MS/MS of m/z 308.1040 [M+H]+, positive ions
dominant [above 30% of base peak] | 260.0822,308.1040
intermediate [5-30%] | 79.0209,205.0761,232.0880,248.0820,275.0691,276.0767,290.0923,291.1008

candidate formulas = C14H14FN3O4 (-0.4 ppm), C10H19ClN5O2P (+0.8 ppm), C17H13N3O3 (+3.4 ppm), C9H14F5N3O3 (+3.9 ppm), C8H18N7O2PS (-4.3 ppm); 22 CHNOPSFCl formulas within 5 ppm
formula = C17H13N3O3
neutral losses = H2O (water) to 290.0923, CH4O (methanol) to 276.0767
groups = methoxy, benzene ring, indole
smiles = COc1ccc2[nH]c(O)c(-c3[nH]c4ccccc4c3N=O)c2c1
instrument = Orbitrap ID-X
collision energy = stepped or merged NCE 20/30/60
